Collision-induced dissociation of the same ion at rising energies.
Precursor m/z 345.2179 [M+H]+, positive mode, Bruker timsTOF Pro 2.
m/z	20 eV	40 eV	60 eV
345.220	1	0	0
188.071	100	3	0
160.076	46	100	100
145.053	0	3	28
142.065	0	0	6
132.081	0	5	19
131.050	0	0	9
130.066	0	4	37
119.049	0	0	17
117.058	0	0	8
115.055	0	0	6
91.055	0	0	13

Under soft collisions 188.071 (C11H10NO2+) leads; under hard collisions 160.076 (C10H10NO+) leads.
1. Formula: C20H28N2O3
2. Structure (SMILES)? CCC1(CC)C(NC(=O)CN2CCc3ccccc3C2=O)CC1OC
